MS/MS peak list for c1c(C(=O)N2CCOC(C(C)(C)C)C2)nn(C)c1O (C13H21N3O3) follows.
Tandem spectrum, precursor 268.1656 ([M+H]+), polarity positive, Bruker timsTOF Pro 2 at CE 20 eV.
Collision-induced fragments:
DOMINANT:
268.1661 [C13H22N3O3+] / 125.0355 [C5H5N2O2+] / 198.0878 [C8H12N3O3+] / 168.0776 [C7H10N3O2+]
INTERMEDIATE:
169.0633 / 144.1391 [C8H18NO+] / 186.0882 [C7H12N3O3+] / 126.1284 [C8H16N+]
MINOR:
212.1037 [C9H14N3O3+] / 143.0456
